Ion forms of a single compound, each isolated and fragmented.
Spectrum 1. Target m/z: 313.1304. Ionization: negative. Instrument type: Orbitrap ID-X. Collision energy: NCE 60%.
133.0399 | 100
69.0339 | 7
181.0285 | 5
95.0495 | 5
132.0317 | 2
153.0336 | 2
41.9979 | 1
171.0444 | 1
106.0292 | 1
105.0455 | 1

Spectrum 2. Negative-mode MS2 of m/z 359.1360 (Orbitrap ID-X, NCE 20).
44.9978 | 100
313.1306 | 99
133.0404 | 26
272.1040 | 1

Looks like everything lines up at 314.1377 from 313.1304 as [M-H]-; 314.1378 from 359.1360 as [M+HCOO]- neutral.
Neutral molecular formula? C16H18N4O3. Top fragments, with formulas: from the [M+HCOO]- precursor, 313.1306 C16H17N4O3-, 133.0404 C7H5N2O-. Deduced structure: Cc1noc(C)c1CC(=O)NCCn1cc(-c2ccoc2)cn1.
